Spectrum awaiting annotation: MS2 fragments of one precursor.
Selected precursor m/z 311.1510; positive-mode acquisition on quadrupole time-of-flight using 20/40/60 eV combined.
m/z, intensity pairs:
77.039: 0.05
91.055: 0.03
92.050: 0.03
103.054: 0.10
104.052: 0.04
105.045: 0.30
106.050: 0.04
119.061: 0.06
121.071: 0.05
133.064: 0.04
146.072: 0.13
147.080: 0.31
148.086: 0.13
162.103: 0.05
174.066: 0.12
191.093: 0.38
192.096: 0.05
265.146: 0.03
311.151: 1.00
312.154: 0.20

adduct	[M+H]+
formula	C17H18N4O2
smiles	Cc1cc(C(=O)NC(CO)c2ccccc2)c2cnn(C)c2n1
name	N-(2-hydroxy-1-phenylethyl)-1,6-dimethyl-1H-pyrazolo[3,4-b]pyridine-4-carboxamide
